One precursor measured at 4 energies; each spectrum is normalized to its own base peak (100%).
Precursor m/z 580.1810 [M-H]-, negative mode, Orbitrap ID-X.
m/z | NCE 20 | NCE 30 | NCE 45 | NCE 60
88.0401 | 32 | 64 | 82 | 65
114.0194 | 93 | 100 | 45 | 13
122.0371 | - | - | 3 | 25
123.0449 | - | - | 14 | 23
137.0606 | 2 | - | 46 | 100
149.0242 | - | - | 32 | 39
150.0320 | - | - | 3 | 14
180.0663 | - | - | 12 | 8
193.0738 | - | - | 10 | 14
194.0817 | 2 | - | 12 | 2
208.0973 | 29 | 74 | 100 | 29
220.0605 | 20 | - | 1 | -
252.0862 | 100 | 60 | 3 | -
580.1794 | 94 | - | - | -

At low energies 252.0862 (C12H14NO5-) dominates the spectrum; 137.0606 (C8H9O2-) does so at high energies.
1. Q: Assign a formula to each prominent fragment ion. 252.0862 C12H14NO5-, 220.0605 C11H10NO4-, 208.0973 C11H14NO3-, 194.0817 C10H12NO3-, 193.0738 C10H11NO3-, 180.0663 C9H10NO3-, 150.0320 C8H6O3-, 149.0242 C8H5O3-
2. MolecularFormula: C30H31NO11
3. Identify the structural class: Phenylpropanoids and polyketides > Depsides and depsidones
4. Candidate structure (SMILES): COc1cc(C)c(C(=O)Oc2cc(C)c(C(=O)Oc3cc(C)c(C(=O)NC(C)C(=O)O)c(O)c3)c(OC)c2)c(OC)c1
5. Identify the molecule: Amidepsine E
